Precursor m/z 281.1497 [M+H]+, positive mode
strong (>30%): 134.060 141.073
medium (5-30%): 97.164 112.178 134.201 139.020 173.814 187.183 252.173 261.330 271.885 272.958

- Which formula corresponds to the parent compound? C14H20N2O4
- Best-matching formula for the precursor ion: C14H21N2O4+
- Assign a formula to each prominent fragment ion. 134.060 C8H8NO+
- SMILES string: CCC(CC)c1cc(C(=O)N(CC(=O)O)C2CC2)on1
- Library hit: 2-{N-cyclopropyl-1-[3-(pentan-3-yl)-1,2-oxazol-5-yl]formamido}acetic acid
- Which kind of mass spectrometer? Bruker timsTOF Pro 2
- CE: 40 eV
- Collision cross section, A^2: 239.9
